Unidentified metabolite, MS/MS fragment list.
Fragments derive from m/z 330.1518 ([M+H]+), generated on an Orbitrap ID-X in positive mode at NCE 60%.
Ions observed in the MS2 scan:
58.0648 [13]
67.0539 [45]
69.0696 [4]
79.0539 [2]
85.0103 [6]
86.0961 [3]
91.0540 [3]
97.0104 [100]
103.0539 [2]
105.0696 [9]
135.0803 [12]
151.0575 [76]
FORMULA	C19H23NO2S
SMILES	C1CCCC1(C(=O)NCCc1cccc(OC)c1)c1cccs1
